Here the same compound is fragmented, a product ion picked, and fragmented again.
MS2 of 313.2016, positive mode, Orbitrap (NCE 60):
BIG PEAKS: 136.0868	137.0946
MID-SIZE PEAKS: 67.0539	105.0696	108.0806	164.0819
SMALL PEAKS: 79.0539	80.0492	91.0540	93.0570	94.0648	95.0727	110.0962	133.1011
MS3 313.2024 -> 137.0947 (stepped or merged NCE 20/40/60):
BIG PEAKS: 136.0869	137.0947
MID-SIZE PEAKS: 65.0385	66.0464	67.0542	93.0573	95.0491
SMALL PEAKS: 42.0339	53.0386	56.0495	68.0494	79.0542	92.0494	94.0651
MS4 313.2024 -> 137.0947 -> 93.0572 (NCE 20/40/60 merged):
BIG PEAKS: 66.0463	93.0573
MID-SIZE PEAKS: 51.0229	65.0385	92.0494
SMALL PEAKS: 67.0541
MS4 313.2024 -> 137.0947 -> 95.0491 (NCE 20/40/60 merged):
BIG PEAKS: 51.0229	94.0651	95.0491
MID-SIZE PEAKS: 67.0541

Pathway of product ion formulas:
C18H25N4O+ -(C11H14NO)-> C7H11N3+ -(CH4N2)-> C6H7N+
{"adduct": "[M+H]+", "formula": "C18H24N4O", "smiles": "CCc1ccc(CCNC(=O)C2CCCc3nnn(C)c32)cc1"}
